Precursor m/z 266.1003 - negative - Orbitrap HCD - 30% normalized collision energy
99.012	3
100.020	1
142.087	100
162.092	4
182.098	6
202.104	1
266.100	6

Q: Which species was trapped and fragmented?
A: [M-H]-
Q: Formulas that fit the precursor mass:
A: C9H21N3O2S2 (+0.2 ppm), C9H13N7O3 (-1.5 ppm), C17H17NS (-2.2 ppm), C11H16F3NO3 (-2.4 ppm), C8H17N3O7 (+3.5 ppm); 7 CHNOPSFCl formulas within 5 ppm
Q: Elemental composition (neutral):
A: C11H16F3NO3
Q: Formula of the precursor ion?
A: C11H15F3NO3-
Q: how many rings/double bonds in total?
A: 3
Q: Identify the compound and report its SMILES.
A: CC1(C(=O)O)CCCN(C(=O)CCC(F)(F)F)C1
